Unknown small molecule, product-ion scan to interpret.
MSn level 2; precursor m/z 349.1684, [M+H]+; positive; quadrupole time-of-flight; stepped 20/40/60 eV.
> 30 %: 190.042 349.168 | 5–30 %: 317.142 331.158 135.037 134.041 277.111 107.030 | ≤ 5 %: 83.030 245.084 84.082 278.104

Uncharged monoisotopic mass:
348.1598
Formula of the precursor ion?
C17H22FN4O3+
Main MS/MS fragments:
331.158 C17H20FN4O2+; 317.142 C16H18FN4O2+; 277.111 C13H14FN4O2+; 245.084 C12H10FN4O+; 190.042 C9H5FN3O+
Fragment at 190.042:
C9H5FN3O+
Neutral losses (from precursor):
H2O (water) to 331.158; CH4O (methanol) to 317.142
Suggest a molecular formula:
C17H21FN4O3
Unsaturation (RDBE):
9
Substructure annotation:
amide, methoxy, benzene ring, morpholine, aryl fluoride
Proposed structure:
COCC1CN(C(=O)c2cnn(-c3ccc(F)cc3)n2)CC(C)(C)O1
